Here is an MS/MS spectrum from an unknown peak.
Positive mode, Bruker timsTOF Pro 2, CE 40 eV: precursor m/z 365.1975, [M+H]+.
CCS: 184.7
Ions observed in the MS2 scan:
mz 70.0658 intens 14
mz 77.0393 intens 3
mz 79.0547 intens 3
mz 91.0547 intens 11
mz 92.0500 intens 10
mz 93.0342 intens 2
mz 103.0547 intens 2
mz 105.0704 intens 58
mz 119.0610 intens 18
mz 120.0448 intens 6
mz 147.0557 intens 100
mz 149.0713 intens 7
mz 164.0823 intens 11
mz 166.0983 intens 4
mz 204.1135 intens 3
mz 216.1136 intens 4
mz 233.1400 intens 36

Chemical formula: C21H24N4O2. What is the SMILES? O=C(NC1CCN(C(=O)CCc2ccccc2)C1)c1cncnc1C1CC1.
